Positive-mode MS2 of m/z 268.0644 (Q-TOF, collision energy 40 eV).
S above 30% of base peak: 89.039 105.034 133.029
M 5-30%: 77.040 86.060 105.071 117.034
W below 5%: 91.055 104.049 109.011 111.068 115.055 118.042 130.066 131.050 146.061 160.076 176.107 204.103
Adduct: [M+H]+
Neutral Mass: 267.0565
Formula: C12H13NO4S
Rdbe: 7
Smiles: O=S(=O)(c1cc2ccccc2o1)N1CCOCC1
